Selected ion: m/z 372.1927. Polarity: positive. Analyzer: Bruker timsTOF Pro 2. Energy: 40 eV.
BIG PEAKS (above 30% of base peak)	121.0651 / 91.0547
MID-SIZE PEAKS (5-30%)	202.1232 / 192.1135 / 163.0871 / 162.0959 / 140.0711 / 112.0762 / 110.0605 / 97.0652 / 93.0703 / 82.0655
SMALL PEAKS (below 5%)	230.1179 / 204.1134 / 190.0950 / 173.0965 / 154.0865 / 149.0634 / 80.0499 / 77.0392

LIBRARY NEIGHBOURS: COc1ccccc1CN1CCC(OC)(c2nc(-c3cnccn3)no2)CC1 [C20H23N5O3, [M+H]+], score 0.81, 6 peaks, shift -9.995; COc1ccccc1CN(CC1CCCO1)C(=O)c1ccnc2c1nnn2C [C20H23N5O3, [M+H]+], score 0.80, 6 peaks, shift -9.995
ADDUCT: [M+H]+
NEUTRAL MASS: 371.1845
FORMULA: C20H25N3O4
SMILES: COC1(c2nc(C3CC3)no2)CCN(C(=O)COc2ccccc2C)CC1
